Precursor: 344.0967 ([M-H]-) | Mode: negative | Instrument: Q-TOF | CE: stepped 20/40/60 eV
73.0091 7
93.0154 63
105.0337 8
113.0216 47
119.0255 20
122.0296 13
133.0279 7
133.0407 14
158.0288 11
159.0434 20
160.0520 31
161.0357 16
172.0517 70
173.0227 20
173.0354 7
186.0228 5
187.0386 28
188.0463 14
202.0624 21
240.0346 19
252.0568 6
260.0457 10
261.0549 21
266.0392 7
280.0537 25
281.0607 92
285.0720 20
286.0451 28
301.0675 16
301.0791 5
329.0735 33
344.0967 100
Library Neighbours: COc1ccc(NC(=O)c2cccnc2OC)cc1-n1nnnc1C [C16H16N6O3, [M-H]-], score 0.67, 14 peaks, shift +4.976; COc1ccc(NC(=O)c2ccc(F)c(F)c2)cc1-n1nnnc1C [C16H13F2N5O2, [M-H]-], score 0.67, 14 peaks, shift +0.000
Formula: C16H13F2N5O2
Smiles: COc1ccc(NC(=O)c2ccc(F)cc2F)cc1-n1nnnc1C
